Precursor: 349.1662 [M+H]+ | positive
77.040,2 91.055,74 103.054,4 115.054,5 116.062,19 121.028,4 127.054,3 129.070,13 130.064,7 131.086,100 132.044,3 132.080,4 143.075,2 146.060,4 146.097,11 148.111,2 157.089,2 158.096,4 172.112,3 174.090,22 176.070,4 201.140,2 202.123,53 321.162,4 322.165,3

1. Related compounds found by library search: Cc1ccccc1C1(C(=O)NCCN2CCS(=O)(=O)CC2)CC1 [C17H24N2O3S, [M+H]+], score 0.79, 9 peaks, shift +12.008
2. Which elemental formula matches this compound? C20H20N4O2
3. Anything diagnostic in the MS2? 91.055 = benzyl/tropylium
4. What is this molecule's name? 3-[3-(1-methyl-1,2,3,4-tetrahydroisoquinolin-2-yl)-3-oxopropyl]-3,4-dihydro-1,2,3-benzotriazin-4-one
5. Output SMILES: CC1c2ccccc2CCN1C(=O)CCn1nnc2ccccc2c1=O
6. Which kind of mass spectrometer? Bruker timsTOF Pro 2
7. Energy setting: stepped 20/40/60 eV
8. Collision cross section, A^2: 261.3
